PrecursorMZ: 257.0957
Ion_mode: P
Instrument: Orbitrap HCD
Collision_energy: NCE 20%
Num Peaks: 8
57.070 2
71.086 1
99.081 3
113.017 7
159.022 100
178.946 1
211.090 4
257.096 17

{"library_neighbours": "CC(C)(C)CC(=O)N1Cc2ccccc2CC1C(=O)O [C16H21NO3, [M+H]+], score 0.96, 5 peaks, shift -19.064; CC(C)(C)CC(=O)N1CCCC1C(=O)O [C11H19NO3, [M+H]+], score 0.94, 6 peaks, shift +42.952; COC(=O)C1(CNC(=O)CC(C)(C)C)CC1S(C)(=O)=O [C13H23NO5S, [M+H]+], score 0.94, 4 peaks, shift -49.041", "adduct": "[M+H]+", "neutral_mass": "256.0882", "candidate_formulas": "C11H16N2O3S (+1.0 ppm), C19H12O (-1.5 ppm), C10H18ClFO4 (+2.6 ppm); 13 CHNOPSFCl formulas within 5 ppm", "formula": "C11H16N2O3S", "precursor_ion": "C11H17N2O3S+", "fragments": "211.090 C10H15N2OS+, 159.022 C5H7N2O2S+, 113.017 C4H5N2S+", "neutral_losses": "CH2O2 (formic acid (or H2O + CO)) to 211.090", "smiles": "CC(C)(C)CC(=O)Nc1nc(CC(=O)O)cs1"}
